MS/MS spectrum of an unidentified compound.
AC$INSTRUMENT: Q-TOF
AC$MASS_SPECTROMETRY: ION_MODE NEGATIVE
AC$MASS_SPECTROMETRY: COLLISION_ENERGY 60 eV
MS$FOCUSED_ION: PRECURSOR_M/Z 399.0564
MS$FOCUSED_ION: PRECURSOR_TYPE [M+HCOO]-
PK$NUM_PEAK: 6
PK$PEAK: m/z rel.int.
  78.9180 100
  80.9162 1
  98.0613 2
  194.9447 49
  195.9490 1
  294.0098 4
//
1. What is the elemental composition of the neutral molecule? C15H19BrN2O3
2. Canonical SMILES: NC(=O)CC1(O)CCCN(C(=O)Cc2cccc(Br)c2)C1
